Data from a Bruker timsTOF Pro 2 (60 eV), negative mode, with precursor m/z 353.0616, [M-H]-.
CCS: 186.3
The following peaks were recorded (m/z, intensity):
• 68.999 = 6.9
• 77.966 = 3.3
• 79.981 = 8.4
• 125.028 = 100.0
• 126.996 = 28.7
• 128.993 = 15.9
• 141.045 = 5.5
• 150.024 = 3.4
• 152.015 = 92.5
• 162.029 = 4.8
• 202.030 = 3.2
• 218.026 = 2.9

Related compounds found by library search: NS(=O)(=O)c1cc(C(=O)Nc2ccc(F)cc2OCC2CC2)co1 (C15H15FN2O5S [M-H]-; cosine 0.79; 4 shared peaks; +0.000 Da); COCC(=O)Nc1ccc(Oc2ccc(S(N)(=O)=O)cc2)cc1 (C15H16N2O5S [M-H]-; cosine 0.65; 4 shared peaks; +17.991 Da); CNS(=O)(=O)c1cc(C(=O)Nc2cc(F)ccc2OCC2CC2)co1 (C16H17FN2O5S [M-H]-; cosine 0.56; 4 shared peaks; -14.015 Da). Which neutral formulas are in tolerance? C15H15FN2O5S (+0.9 ppm), C11H14F3N4O4P (-4.5 ppm), C18H15ClN4S (-4.9 ppm), C13H18ClF2N2O3P (-6.5 ppm), C8H15F5N6S2 (-8.8 ppm); 134 CHNOPSFCl formulas within 10 ppm. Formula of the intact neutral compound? C15H15FN2O5S. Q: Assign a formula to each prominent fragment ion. 152.015 C7H3FNO2-, 79.981 H2NO2S-, 77.966 NO2S-. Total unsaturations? 9. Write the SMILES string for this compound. NS(=O)(=O)c1cc(C(=O)Nc2cc(F)ccc2OCC2CC2)co1.
